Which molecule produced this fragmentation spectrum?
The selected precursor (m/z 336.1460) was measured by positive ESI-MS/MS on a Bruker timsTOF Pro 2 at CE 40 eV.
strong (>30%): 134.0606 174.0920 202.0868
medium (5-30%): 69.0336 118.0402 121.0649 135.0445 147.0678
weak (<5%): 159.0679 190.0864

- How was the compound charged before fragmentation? [M+H]+
- So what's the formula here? C18H17N5O2
- Structure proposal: COc1ccc(-c2nc(CCNc3ncnc4[nH]ccc34)co2)cc1
- Can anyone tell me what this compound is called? N-{2-[2-(4-methoxyphenyl)-1,3-oxazol-4-yl]ethyl}-7H-pyrrolo[2,3-d]pyrimidin-4-amine
